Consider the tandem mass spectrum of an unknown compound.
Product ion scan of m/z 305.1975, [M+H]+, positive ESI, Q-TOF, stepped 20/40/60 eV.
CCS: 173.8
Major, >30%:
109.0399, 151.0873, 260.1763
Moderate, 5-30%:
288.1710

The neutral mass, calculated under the [M+H]+ assumption, is 305.1975 - 1.0073 = 304.1902 Da.
13 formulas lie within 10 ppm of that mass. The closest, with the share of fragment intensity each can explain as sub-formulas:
C16H24N4O2 +1.0 ppm, 100%
C13H25FN4O3 -2.8 ppm, 38%
C11H25ClN8 +3.8 ppm, 65%
C11H24F4N4O +5.3 ppm, 38%
C9H21FN10O +6.0 ppm, 65%
The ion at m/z 260.1763 discriminates the candidates: C16H24N4O2 gives C15H22N3O+, while C11H25ClN8 offers no subformula.
The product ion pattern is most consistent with C16H24N4O2 (mass error +1.0 ppm, RDBE 7).
Major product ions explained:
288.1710 C16H22N3O2+, loss of ammonia (H3N)
260.1763 C15H22N3O+, loss of formamide (or NH3 + CO) (CH3NO)
151.0873 C8H11N2O+, loss of C8H14N2O
109.0399 C5H5N2O+, loss of C11H20N2O
Portions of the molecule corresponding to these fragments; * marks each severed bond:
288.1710 *C(=O)C1C2CCCC2CN1C(=O)c1cc(C)n(C(C)C)n1
260.1763 *C1C2CCCC2CN1C(=O)c1cc(C)n(C(C)C)n1
151.0873 *C(=O)c1cc(C)n(C(C)C)n1
109.0399 *C(=O)c1cc(C)n(*)n1
Note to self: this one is c1(C(=O)N2CC3CCCC3C2C(N)=O)cc(C)n(C(C)C)n1, C16H24N4O2.
